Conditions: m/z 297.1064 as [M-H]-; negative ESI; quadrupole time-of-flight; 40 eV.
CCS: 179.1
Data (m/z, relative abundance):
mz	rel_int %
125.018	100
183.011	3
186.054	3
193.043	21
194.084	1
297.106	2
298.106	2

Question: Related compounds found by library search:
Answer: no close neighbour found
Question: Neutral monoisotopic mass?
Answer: 298.1140
Question: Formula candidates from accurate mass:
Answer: C17H18N2OS (-1.0 ppm), C14H19FN2O2S (-4.9 ppm), C9H17ClF2N6O (+5.5 ppm), C15H23O2PS (-6.6 ppm), C9H16F6N2O2 (+7.0 ppm); 37 CHNOPSFCl formulas within 10 ppm
Question: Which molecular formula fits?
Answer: C17H18N2OS
Question: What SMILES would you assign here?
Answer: O=C(Nc1nc2c(s1)CC(c1ccccc1)CC2)C1CC1
Question: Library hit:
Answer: N-(6-phenyl-4,5,6,7-tetrahydro-1,3-benzothiazol-2-yl)cyclopropanecarboxamide
